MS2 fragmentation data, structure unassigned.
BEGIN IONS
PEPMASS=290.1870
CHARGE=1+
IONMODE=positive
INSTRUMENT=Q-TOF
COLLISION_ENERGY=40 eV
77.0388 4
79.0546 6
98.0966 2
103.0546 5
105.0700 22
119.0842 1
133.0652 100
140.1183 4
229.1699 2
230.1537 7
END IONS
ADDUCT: [M+H]+
FORMULA: C16H23N3O2
SMILES: CCc1ccc(C(=O)N2CCCCC2CNC(N)=O)cc1
